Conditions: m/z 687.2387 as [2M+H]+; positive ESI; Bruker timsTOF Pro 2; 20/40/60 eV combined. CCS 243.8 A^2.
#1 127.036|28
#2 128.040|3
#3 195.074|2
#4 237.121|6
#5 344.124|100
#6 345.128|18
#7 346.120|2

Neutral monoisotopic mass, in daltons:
343.1166
What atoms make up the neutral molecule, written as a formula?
C15H19F2N3O2S
Fragment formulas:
344.124 C15H20F2N3O2S+
